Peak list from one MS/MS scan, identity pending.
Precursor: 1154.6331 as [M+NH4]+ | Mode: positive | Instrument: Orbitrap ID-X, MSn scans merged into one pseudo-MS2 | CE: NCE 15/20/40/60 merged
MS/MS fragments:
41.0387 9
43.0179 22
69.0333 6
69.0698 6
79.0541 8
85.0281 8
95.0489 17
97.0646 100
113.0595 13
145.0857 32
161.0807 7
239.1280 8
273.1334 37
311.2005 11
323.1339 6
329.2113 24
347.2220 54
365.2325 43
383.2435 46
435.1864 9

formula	C55H92O24
smiles	COC1CC(OC2CCC3(C)C(=CCC4(O)C3C(O)C(O)C3(C)C(C(C)O)CCC43O)C2)OC(C)C1OC1CC(OC)C(OC2CC(OC)C(OC3OC(C)C(OC4OC(CO)C(O)C(O)C4O)C(OC)C3O)C(C)O2)C(C)O1
